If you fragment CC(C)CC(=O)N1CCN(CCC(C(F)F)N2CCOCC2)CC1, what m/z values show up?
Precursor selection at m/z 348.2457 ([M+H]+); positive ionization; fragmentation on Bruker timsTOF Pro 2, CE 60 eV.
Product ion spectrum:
Tall (30-100%): 100.0759 [C5H10NO+]	99.0919 [C5H11N2+]. Medium (5-30%): 150.0731 [C6H10F2NO+]	70.0652 [C4H8N+]	178.1044 [C8H14F2NO+]	106.0466 [C4H6F2N+]. Short (0-5%): 140.1077 [C8H14NO+]	84.0681 [C4H8N2+]	154.1228 [C9H16NO+]	128.1077 [C7H14NO+]	72.0810 [C4H10N+]	126.0918 [C7H12NO+].
